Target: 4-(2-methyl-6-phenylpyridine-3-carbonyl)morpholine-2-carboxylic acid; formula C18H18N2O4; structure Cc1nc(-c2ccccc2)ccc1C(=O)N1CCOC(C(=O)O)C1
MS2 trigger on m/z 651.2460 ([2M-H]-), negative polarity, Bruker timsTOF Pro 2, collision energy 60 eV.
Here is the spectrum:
# ABUNDANT
325.1181
# LESS ABUNDANT
168.0809,212.0716,255.1141,281.1278
Ion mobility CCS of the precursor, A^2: 244.3
